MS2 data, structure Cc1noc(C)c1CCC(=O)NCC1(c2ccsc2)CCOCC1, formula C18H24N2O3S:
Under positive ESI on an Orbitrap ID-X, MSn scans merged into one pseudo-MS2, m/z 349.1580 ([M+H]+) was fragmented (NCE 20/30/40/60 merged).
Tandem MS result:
349.158 = 999 = C18H25N2O3S+ | 198.095 = 95 = C10H16NOS+ | 181.097 = 47 = C9H13N2O2+ | 181.068 = 113 = C10H13OS+
169.097 = 304 = C8H13N2O2+ | 163.058 = 164 = C10H11S+ | 152.071 = 164 = C8H10NO2+ | 137.042 = 99 = C8H9S+
135.026 = 167 = C8H7S+ | 110.060 = 355 = C6H8NO+ | 97.065 = 49 = C6H9O+ | 97.011 = 144 = C5H5S+
91.054 = 148 | 83.049 = 235 = C5H7O+ | 68.049 = 224 = C4H6N+ | 43.018 = 50 = C2H3O+
